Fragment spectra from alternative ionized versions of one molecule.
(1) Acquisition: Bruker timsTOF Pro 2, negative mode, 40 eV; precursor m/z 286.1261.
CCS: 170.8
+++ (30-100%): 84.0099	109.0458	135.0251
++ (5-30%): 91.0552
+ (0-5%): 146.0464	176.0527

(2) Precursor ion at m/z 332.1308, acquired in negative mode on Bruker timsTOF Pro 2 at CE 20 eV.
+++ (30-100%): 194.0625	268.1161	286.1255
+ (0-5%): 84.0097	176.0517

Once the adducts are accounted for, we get 287.1334 from 286.1261 as [M-H]-; 287.1326 from 332.1308 as [M+HCOO]-.
Provide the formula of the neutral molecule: C17H18FNO2. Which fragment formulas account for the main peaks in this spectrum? from the [M-H]- precursor, 176.0527 C10H7FNO-, 135.0251 C8H4FO-, 109.0458 C7H6F-, 91.0552 C7H7-, 84.0099 C3H2NO2-. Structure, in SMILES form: O=C(Cc1ccc(F)cc1)NCC(O)Cc1ccccc1.
